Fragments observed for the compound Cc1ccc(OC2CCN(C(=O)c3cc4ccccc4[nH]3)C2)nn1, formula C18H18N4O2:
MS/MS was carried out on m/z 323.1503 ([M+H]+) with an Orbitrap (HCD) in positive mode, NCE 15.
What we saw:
mass <- c(96.0442, 111.0552, 144.0442, 163.0865, 180.1131, 206.0924, 213.1022, 323.1501)
height <- c(14, 9, 98, 9, 12, 8, 100, 30)
ann <- c("C5H6NO+", "C5H7N2O+", "C9H6NO+", "C9H11N2O+", "C9H14N3O+", "C10H12N3O2+", "C13H13N2O+", "C18H19N4O2+")
